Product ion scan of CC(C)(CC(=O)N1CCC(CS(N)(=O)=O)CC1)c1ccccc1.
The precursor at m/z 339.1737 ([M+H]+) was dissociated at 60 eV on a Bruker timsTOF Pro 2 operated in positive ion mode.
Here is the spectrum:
'79.0553' '0.04' <C6H7+>; '91.0551' '1.00'; '98.0973' '0.08' <C6H12N+>; '119.0866' '0.23' <C9H11+>
CCS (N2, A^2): 180.9
